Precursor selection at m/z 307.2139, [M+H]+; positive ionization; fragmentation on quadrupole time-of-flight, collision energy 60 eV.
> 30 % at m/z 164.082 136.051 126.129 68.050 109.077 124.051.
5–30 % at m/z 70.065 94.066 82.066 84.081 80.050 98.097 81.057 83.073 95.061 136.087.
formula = C16H26N4O2
smiles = C1(c2cc(NC(=O)N3CCC(CO)(CCC)C3)nn2C)CC1
